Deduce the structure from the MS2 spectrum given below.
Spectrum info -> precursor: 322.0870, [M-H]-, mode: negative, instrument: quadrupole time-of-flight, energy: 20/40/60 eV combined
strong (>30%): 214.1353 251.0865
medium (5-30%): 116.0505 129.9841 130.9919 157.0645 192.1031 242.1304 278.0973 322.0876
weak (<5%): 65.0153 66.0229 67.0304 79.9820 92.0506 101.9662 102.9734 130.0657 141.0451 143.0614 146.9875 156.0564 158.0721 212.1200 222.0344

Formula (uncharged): C14H17N3O4S. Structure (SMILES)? CCCCN(c1ccccc1C(=O)O)S(=O)(=O)c1cn[nH]c1.
